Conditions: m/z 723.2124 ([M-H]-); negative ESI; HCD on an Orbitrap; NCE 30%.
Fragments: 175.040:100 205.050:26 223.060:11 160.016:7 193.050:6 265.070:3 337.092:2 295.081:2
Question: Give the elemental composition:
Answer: C33H40O18
Question: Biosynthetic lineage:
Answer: Shikimates and Phenylpropanoids > Phenylpropanoids (C6-C3) > Cinnamic acids and derivatives
Question: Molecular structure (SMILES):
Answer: COc1cc(C=CC(=O)OC2C(OC(=O)C=Cc3cc(OC)c(O)c(OC)c3)OC(COC3OC(CO)C(O)C(O)C3O)C(O)C2O)ccc1O
Question: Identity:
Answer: 1-Sinapoyl-2-feruloylgentiobiose
